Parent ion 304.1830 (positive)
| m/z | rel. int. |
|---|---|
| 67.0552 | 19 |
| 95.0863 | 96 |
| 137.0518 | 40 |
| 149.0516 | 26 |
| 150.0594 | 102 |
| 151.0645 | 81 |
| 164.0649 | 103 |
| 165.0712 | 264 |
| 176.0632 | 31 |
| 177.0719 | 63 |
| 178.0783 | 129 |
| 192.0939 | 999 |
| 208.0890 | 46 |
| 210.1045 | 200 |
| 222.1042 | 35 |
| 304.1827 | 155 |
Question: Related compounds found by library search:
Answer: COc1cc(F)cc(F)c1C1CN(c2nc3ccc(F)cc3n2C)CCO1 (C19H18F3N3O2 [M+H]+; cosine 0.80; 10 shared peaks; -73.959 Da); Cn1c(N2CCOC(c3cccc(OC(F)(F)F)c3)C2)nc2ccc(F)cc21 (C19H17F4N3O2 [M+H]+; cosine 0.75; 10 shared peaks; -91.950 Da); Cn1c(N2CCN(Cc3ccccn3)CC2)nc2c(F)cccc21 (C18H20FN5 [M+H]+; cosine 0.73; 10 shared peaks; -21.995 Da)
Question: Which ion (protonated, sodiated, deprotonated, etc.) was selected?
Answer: [M+H]+
Question: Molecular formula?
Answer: C17H22FN3O
Question: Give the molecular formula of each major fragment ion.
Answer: 210.1045 C10H13FN3O+, 192.0939 C10H11FN3+, 178.0783 C9H9FN3+, 150.0594 C8H7FN2+, 95.0863 C7H11+
Question: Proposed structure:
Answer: Cn1c(N2CCOCC3(CCCC3)C2)nc2ccc(F)cc21
Question: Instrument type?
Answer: Bruker timsTOF Pro 2
Question: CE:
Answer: 40 eV
